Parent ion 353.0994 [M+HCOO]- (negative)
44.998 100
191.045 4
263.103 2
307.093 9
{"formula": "C14H16N2O6", "neutral_losses": "CH2O2 (formic acid from the adduct) to 307.093", "smiles": "COc1c2n(cc(C(=O)O)c1=O)CC1OCCC(C)N1C2=O", "instrument": "Orbitrap ID-X", "collision_energy": "NCE 15%"}
